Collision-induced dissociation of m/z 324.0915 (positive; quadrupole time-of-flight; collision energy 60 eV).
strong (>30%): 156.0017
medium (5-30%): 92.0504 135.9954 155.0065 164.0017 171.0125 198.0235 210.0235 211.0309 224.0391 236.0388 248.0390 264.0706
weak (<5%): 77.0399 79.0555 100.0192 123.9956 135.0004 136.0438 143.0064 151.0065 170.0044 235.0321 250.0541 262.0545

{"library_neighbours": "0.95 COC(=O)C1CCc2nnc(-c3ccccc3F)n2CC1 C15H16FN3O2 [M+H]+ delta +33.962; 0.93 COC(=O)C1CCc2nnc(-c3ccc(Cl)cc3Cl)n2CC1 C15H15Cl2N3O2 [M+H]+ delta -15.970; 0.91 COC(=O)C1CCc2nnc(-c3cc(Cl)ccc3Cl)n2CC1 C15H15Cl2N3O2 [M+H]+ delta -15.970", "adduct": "[M+H]+", "formula": "C15H15ClFN3O2", "fragments": "264.0706 C13H12ClFN3+, 262.0545 C13H10ClFN3+, 248.0390 C12H8ClFN3+, 236.0388 C11H8ClFN3+, 224.0391 C10H8ClFN3+, 210.0235 C9H6ClFN3+, 198.0235 C8H6ClFN3+", "smiles": "COC(=O)C1CCc2nnc(-c3ccc(Cl)cc3F)n2CC1"}
